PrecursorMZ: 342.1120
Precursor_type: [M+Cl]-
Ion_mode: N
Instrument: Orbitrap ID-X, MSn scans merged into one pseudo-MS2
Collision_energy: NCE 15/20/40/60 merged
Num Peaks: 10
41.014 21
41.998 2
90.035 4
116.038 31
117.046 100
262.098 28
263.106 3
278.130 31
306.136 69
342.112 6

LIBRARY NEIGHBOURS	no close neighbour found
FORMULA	C17H17N5O
SMILES	CC(C)c1ccc(NC(=O)c2cccc(-n3cnnn3)c2)cc1
